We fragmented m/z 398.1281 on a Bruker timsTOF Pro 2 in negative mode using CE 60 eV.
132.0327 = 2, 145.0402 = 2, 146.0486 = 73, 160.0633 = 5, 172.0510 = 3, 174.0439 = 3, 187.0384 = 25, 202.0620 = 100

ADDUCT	[M-H]-
FORMULA	C21H22ClN3O3
FRAGMENTS	202.0620 C10H8N3O2-, 172.0510 C9H6N3O-
SMILES	Cn1c(=O)[nH]c2ccc(C(=O)NCC3(c4ccccc4Cl)CCOCC3)cc21
NAME	N-{[4-(2-chlorophenyl)oxan-4-yl]methyl}-3-methyl-2-oxo-2,3-dihydro-1H-1,3-benzodiazole-5-carboxamide
